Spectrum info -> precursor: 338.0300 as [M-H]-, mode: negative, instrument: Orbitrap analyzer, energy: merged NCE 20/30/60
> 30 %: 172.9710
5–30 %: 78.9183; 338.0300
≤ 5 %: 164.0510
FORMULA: C14H15BrFN3O
SMILES: Cc1nn(CCC(=O)Nc2ccc(F)cc2)c(C)c1Br
NAME: 3-(4-bromo-3,5-dimethyl-1H-pyrazol-1-yl)-N-(4-fluorophenyl)propanamide
